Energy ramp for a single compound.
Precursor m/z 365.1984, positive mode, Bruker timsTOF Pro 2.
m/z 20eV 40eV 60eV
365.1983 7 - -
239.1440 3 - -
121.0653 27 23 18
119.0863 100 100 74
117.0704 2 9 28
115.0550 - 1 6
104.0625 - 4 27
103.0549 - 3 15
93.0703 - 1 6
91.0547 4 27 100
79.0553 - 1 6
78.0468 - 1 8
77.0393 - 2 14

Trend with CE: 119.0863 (C9H11+) dominant early, 91.0547 (C7H7+) dominant late.
1. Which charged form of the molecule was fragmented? [M+H]+
2. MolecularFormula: C21H24N4O2
3. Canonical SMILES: CCc1ccc(Cn2nnc(C(=O)NCc3cccc(OC)c3)c2C)cc1
4. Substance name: 1-[(4-ethylphenyl)methyl]-N-[(3-methoxyphenyl)methyl]-5-methyl-1H-1,2,3-triazole-4-carboxamide
